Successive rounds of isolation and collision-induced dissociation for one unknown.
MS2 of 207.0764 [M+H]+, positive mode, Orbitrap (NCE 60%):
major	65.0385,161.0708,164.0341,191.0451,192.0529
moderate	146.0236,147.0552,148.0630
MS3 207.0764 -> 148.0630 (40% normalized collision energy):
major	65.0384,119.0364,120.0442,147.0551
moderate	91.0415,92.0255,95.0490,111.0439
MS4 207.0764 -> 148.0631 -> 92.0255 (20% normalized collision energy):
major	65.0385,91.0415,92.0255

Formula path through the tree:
C10H11N2O3+ -(C2H3O2)-> C8H8N2O+ -(C2H4N2)-> C6H4O+
Question: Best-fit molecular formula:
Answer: C10H10N2O3
Question: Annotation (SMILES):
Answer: CN(C)c1nc2cc(C(=O)O)ccc2o1
